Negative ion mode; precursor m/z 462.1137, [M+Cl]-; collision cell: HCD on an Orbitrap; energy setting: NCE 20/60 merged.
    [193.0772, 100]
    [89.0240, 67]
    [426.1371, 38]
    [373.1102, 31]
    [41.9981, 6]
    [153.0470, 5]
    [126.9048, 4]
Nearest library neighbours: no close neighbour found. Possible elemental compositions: C24H18FN5O2 (-0.4 ppm), C16H20ClF2N9O (-1.0 ppm), C25H22N3O2P (-1.6 ppm), C19H19ClFN9 (+1.6 ppm), C17H24F3NO8 (-2.6 ppm); 89 CHNOPSFCl formulas within 5 ppm. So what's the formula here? C24H18FN5O2. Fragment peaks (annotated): 426.1371 C24H17FN5O2-; 373.1102 C21H14FN4O2-; 193.0772 C13H9N2-. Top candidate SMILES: N#CCCn1cc(C(=O)Nc2ccc(F)c(C(N)=O)c2)c(-c2cccc3ccccc23)n1.
